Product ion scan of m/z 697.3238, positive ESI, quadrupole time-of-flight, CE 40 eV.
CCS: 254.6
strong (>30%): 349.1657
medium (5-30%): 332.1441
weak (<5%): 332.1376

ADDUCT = [2M+H]+
FORMULA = C20H20N4O2
SMILES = c1(C(N)=O)cccc(CCNC(=O)c2cnc(C)n2-c2ccccc2)c1
